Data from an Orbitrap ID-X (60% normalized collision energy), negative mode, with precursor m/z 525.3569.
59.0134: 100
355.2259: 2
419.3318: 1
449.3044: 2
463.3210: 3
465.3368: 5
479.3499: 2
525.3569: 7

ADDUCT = [M-H]-
NEUTRAL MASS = 526.3658
FORMULA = C33H50O5
FRAGMENTS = 465.3368 C31H45O3-, 59.0134 C2H3O2-
RDBE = 9
CLASS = Prenol lipids / Triterpenoids
NAME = dehydropachymic acid
SMILES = CC12CC=C3C(=CCC4C3(C)CCC(OC(C)=O)C4(C)C)C1(C)CC(O)C2C(CCC(=C)C(C)C)C(=O)O
REPORTED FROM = Wolfiporia extensa
